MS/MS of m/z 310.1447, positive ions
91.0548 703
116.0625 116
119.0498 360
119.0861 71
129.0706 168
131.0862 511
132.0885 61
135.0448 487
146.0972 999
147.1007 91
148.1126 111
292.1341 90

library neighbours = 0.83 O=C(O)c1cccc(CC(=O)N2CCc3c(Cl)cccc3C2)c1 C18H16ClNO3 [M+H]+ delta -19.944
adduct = [M+H]+
candidate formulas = C19H19NO3 (+3.0 ppm), C17H21F2NS (+3.7 ppm), C13H21F2NO5 (-4.4 ppm), C10H24N5O2PS (-4.6 ppm); 30 CHNOPSFCl formulas within 10 ppm
formula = C19H19NO3
fragments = 148.1126 C10H14N+; 146.0972 C10H12N+; 135.0448 C8H7O2+; 131.0862 C10H11+; 129.0706 C10H9+; 119.0498 C8H7O+; 116.0625 C9H8+; 91.0548 C7H7+
diagnostic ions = 91.0548 = benzyl/tropylium
rdbe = 11
smiles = c1ccc2c(c1)CN(C(=O)Cc1cccc(C(=O)O)c1)C(C)C2
name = 3-[2-(3-methyl-1,2,3,4-tetrahydroisoquinolin-2-yl)-2-oxoethyl]benzoic acid
instrument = Bruker timsTOF Pro 2
collision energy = 40 eV
ccs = 177.2
